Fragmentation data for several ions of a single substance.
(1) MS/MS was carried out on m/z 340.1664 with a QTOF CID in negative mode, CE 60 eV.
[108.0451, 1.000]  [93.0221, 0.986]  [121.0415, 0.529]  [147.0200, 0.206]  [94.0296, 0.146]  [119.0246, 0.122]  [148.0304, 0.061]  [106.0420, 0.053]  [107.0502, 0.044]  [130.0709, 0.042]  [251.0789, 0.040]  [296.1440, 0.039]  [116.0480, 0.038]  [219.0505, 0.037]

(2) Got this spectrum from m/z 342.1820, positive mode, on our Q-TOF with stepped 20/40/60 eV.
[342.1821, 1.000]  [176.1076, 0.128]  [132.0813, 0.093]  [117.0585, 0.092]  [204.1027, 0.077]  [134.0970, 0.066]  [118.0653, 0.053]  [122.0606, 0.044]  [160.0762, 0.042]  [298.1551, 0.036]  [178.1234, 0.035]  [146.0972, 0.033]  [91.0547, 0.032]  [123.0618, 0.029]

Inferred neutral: 341.1737 from 340.1664 as [M-H]-, 341.1747 from 342.1820 as [M+H]+
{"formula": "C19H23N3O3", "fragments": "from the [M+H]+ precursor, 204.1027 C12H14NO2+, 176.1076 C11H14NO+, 134.0970 C9H12N+, 132.0813 C9H10N+, 117.0585 C8H7N+", "smiles": "COc1cc(CNC(=O)c2ccc(C)c(N3CCOCC3)c2)ccn1"}
